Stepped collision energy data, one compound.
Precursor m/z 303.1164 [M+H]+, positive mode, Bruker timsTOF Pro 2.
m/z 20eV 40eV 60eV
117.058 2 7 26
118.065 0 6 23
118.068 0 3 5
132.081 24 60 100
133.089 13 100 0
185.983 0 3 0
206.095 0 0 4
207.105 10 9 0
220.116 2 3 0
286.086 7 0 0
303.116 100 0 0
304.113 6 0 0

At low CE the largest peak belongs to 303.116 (C16H19N2O2S+); by high CE, 132.081 (C9H10N+) is largest.
{"fragments": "207.105 C15H13N+, 133.089 C9H11N+, 132.081 C9H10N+, 118.065 C8H8N+, 117.058 C8H7N+", "formula": "C16H18N2O2S", "smiles": "O=S(N)(=O)c1ccccc1CN1CCc2ccc(C)cc21"}
